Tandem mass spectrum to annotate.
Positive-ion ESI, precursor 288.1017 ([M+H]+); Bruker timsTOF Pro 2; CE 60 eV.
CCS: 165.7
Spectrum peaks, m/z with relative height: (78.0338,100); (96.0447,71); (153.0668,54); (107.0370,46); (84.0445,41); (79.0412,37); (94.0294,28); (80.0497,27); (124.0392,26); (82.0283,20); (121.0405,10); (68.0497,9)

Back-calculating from [M+H]+, 288.1017 - 1.0073 yields a neutral mass of 287.0944 Da.
Mass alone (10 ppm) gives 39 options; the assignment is C11H17N3O4S, error +1.6 ppm, RDBE 5.
Explaining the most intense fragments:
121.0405 C6H5N2O+, loss of C5H13NO3S
107.0370 C6H5NO+, loss of C5H13N2O3S
84.0445 C4H6NO+, loss of C7H12N2O3S
80.0497 C5H6N+, loss of C6H12N2O4S
78.0338 C5H4N+, loss of C6H14N2O4S
68.0497 C4H6N+, loss of C7H12N2O4S
Assign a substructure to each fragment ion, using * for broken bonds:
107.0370 *C(=O)c1cc(*)cn1C
84.0445 *N1CC(OC)C1
80.0497 *c1cc(*)n(C)c1
78.0338 *c1cc(*)n(C)c1
Conclusion: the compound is CNC(=O)c1cc(S(=O)(=O)N2CC(OC)C2)cn1C, formula C11H17N3O4S.
